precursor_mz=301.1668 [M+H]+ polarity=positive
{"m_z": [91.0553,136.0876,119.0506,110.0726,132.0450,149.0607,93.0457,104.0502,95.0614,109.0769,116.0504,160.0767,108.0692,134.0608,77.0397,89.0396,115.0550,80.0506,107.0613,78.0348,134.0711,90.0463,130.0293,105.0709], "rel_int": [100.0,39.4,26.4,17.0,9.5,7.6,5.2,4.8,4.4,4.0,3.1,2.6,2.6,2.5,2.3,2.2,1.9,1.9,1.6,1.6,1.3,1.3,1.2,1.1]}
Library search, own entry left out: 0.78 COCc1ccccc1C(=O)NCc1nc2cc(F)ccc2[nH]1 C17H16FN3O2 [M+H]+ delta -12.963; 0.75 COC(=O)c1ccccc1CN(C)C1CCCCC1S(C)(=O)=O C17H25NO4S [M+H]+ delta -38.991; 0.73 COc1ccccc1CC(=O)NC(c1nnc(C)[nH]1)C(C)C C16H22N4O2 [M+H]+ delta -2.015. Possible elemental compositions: C10H26Cl2N6 (-0.3 ppm), C16H20N4O2 (+3.0 ppm), C15H25ClN2O2 (-3.1 ppm), C9H17FN10O (+8.1 ppm); 25 CHNOPSFCl formulas within 10 ppm. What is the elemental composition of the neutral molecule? C16H20N4O2. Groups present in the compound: amide; methoxy; benzene ring. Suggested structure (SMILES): COCc1ccccc1C(=O)NCCNc1ccc(C)nn1. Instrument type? Bruker timsTOF Pro 2. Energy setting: 60 eV. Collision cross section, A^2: 172.8.
